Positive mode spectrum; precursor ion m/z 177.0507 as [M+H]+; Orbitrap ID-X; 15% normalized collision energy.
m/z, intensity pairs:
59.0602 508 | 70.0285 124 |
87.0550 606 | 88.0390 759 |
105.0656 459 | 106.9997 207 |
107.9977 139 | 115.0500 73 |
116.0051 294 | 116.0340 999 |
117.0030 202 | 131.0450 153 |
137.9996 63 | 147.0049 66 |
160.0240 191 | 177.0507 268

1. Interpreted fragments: 116.0340 C4H6NO3+, 105.0656 C3H9N2O2+, 88.0390 C3H6NO2+, 87.0550 C3H7N2O+, 59.0602 C2H7N2+
2. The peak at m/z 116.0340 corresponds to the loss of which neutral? CH3NO2
3. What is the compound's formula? C5H8N2O5
4. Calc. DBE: 3
5. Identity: Dencichin
6. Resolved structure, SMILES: NC(CNC(=O)C(=O)O)C(=O)O
7. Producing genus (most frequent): Lathyrus
